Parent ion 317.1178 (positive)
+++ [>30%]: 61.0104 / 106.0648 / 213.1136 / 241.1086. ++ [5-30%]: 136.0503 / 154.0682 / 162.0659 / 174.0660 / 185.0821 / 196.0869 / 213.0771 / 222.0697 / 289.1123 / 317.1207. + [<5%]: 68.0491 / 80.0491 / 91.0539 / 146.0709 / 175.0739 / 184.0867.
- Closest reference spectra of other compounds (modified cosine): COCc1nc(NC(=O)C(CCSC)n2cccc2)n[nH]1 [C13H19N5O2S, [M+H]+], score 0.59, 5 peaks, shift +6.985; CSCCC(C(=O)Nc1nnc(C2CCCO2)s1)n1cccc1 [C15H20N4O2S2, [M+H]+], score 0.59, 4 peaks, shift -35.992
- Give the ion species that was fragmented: [M+H]+
- Which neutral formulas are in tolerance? C10H21FN2O6S (+0.3 ppm), C14H16N6OS (-0.3 ppm), C15H22Cl2N2O (-1.3 ppm), C9H16F4N6S (+3.8 ppm); 30 CHNOPSFCl formulas within 5 ppm
- Molecular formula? C14H16N6OS
- Can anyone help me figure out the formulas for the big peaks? 154.0682 C8H12NS+; 106.0648 C7H8N+; 61.0104 C2H5S+
- Which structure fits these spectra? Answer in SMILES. CSCCC(C(=O)Nc1ccn2nnnc2c1)n1cccc1
- Instrument: Orbitrap ID-X
- CE: 20% (normalized)
